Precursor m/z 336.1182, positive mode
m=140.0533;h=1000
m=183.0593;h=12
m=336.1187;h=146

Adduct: [M+H]+
Formula: C16H18FN3O2S
Precursor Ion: C16H19FN3O2S+
Name: N'-(2-fluoro-4-methylphenyl)-N-[1-(5-methyl-1,3-thiazol-2-yl)propyl]ethanediamide
Smiles: CCC(NC(=O)C(=O)Nc1ccc(C)cc1F)c1ncc(C)s1
Instrument: Bruker timsTOF Pro 2
Collision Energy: 20 eV
Ccs: 182.4
